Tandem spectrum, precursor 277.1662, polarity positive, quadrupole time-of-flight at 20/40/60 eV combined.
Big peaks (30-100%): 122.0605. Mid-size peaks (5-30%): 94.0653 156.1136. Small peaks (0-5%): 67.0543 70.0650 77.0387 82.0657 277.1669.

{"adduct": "[M+H]+", "neutral_mass": "276.1586", "candidate_formulas": "C14H20N4O2 (+1.1 ppm), C9H21ClN8 (+4.2 ppm), C12H25N2O3P (-4.9 ppm), C13H24O6 (+5.9 ppm); 9 CHNOPSFCl formulas within 10 ppm", "formula": "C14H20N4O2", "rdbe": "7", "smiles": "Cc1cc(C)c(C(=O)N2CCC3C(C2)NC(=O)N3C)[nH]1", "name": "(3aR,7aS)-5-(3,5-dimethyl-1H-pyrrole-2-carbonyl)-1-methyl-octahydro-1H-imidazo[4,5-c]pyridin-2-one"}
